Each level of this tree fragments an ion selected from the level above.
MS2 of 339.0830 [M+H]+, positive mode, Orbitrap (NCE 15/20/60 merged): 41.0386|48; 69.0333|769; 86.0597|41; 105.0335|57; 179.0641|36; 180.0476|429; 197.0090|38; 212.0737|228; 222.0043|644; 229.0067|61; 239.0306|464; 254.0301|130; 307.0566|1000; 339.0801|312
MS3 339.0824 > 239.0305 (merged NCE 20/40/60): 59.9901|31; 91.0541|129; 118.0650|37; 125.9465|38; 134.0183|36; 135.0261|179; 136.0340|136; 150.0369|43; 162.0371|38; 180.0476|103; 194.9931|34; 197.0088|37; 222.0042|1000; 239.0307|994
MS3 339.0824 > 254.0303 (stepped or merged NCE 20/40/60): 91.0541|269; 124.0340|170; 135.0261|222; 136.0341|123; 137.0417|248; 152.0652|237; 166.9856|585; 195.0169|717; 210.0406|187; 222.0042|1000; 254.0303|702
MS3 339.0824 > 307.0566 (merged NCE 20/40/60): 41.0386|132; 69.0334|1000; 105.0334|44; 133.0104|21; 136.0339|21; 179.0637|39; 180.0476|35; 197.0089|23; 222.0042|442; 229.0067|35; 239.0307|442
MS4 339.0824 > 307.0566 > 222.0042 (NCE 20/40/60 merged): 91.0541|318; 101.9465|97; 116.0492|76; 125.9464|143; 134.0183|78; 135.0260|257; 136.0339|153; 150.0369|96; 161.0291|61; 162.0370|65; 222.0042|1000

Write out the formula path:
C15H19N2O3S2+ -(C5H8O2)-> C10H11N2OS2+
C15H19N2O3S2+ -(C4H7NO)-> C11H12NO2S2+
C15H19N2O3S2+ -(CH4O)-> C14H15N2O2S2+ -(C4H7NO)-> C10H8NOS2+
FORMULA	C15H18N2O3S2
SMILES	COC(=O)c1c(NC(=S)NC(=O)C2CC2)sc2c1CCCC2
